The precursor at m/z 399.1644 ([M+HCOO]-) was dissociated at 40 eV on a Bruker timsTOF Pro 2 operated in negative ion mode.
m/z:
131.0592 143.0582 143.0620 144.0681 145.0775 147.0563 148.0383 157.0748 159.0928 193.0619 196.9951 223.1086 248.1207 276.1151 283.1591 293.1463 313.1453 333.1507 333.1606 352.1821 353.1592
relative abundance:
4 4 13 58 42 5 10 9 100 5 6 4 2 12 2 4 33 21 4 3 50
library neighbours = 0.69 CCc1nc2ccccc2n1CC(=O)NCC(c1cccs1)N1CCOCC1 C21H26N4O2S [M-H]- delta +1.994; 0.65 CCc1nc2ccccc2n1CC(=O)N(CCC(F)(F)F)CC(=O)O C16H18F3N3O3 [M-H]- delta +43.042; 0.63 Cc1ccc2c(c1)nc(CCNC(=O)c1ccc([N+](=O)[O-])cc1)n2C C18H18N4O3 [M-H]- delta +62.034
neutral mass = 354.1667
formula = C17H21F3N4O
smiles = CCc1nc2ccccc2n1CC(=O)N1CC(N)CCC1C(F)(F)F
